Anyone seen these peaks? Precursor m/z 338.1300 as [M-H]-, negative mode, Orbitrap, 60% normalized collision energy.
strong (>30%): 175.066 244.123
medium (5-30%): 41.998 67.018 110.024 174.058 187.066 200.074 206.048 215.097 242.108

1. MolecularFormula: C19H18FN3O2
2. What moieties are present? amide, benzene ring, piperidine, furan, pyrazole, aryl fluoride
3. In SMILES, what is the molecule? O=C(c1ccoc1)N1CCCC(c2cc(-c3ccc(F)cc3)n[nH]2)C1
4. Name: 3-[3-(4-FLUOROPHENYL)-1H-PYRAZOL-5-YL]-1-(FURAN-3-CARBONYL)PIPERIDINE
